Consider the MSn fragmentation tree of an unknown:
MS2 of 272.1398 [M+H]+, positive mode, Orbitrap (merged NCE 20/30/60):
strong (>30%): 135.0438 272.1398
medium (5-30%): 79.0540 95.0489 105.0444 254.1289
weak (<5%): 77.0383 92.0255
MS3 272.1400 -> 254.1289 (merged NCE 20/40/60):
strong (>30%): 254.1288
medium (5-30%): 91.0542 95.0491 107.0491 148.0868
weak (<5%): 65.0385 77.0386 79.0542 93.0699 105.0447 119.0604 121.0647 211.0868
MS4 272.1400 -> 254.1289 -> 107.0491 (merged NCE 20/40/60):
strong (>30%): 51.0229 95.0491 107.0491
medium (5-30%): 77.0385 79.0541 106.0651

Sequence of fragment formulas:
C15H18N3O2+ -(H2O)-> C15H16N3O+ -(C8H9N3)-> C7H7O+
Molecular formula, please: C15H17N3O2
Resolved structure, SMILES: COc1ccccc1C(=O)Nc1n[nH]c(C2CC2)c1C
